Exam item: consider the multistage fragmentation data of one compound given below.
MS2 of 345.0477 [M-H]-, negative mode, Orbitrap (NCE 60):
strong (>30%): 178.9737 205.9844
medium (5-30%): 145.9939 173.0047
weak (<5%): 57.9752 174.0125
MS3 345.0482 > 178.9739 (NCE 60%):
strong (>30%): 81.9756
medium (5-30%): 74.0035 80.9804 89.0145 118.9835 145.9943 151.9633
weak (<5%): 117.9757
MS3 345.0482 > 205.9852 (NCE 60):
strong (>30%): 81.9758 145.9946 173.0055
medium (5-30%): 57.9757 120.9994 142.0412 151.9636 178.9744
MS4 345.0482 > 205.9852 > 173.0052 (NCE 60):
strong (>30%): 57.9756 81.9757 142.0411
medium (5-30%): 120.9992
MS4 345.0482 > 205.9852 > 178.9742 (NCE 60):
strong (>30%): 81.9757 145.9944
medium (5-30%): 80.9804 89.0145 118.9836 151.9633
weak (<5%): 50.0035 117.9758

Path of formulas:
C15H13N4O2S2- -(C7H9NO2)-> C8H4N3S2- -(HS)-> C8H3N3S-
C15H13N4O2S2- -(C7H9NO2)-> C8H4N3S2- -(CHN)-> C7H3N2S2-
FORMULA: C15H14N4O2S2
SMILES: c12ncsc1ccc1nc(NC(=O)NC3CCOC3C=C)sc12
